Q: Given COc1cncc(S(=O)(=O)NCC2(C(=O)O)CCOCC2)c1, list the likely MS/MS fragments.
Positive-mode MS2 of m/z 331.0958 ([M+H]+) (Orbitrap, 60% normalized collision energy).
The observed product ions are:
67.0539 16
69.0695 11
82.0648 21
93.0206 9
97.0645 15
108.0440 51
109.0519 100
126.0546 41
141.0418 19
174.0220 10
189.0328 9
201.0329 12
